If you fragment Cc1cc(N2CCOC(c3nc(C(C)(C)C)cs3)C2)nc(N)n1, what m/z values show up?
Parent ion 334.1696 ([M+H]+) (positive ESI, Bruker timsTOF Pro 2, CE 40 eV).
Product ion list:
strong (>30%): 334.170 [C16H24N5OS+] 193.109 [C9H13N4O+] 179.093 [C8H11N4O+] 151.099 [C7H11N4+] 151.062 [C6H7N4O+]
medium (5-30%): 319.146 [C15H21N5OS+] 318.140 [C15H20N5OS+] 263.134 [C13H19N4S+] 175.099 [C9H11N4+] 166.070 [C9H12NS+] 142.070 [C7H12NS+] 124.088 [C6H10N3+] 108.057 [C5H6N3+]
weak (<5%): 304.124 [C14H18N5OS+] 149.083 [C7H9N4+] 134.072 [C7H8N3+]
